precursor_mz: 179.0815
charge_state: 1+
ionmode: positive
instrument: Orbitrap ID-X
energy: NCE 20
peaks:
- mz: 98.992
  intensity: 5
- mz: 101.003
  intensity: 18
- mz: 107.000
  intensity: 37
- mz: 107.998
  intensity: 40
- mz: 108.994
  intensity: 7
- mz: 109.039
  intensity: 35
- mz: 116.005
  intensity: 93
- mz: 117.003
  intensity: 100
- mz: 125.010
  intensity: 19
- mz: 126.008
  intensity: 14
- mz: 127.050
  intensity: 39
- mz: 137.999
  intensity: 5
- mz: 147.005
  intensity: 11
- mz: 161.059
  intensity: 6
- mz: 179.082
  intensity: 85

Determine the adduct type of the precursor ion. [M+H-H2O]+. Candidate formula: C9H12N2O3. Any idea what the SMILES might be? Cn1nc(C(=O)O)cc1C1CCCO1.
